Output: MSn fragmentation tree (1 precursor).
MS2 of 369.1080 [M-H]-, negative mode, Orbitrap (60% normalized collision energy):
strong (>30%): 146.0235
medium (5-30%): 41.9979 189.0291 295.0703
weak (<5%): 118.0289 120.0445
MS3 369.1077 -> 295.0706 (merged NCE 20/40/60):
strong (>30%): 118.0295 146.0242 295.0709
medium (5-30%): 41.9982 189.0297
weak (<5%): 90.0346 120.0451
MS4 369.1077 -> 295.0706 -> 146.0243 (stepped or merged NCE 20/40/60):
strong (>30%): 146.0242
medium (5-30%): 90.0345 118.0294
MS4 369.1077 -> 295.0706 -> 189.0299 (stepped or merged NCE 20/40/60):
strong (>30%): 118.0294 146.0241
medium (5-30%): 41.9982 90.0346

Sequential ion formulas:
C19H17N2O6- -(C3H6O2)-> C16H11N2O4- -(C8H7NO2)-> C8H4NO2-
Which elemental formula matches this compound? C19H18N2O6. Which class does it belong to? Organic acids and derivatives / Carboxylic acids and derivatives. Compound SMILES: COc1ccc(OC)c2[nH]c(C(=O)NC(C(=O)O)c3ccc(O)cc3)cc12.
